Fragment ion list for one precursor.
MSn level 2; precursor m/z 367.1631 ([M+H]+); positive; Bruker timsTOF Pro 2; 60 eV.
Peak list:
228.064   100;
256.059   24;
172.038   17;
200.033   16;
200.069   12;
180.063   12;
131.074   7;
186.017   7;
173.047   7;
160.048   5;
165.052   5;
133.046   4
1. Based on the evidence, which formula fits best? C19H21F3N2O2
2. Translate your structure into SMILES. O=C(c1cc(N2CCCC2=O)cc(C(F)(F)F)c1)N1CCC2(CCC2)C1
